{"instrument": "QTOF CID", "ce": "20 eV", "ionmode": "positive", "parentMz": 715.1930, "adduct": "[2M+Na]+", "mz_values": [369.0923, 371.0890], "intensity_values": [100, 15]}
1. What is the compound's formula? C14H22N2O4S2
